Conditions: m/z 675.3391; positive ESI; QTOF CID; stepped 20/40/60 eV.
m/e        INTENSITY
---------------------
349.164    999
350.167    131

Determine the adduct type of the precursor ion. [2M+Na]+. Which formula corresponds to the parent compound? C18H22N4O2. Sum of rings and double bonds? 10.
